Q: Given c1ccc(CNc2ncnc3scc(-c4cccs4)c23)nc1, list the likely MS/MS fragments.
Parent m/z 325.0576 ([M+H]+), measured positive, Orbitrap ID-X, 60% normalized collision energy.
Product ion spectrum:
Ion m/z: 65.038,80.049,92.049,93.057,107.060,110.060,205.997,219.004,229.997,232.000,233.008
INTENSITY: 437,46,372,45,32,999,95,40,40,221,31
ion: -,C5H6N+,C6H6N+,C6H7N+,C6H7N2+,-,-,C10H7N2S2+,C11H6N2S2+,C10H6N3S2+,C10H7N3S2+
